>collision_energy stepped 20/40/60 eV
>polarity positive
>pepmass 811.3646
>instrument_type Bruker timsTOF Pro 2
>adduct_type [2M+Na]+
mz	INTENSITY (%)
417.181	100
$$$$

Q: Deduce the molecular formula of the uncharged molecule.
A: C23H26N2O4
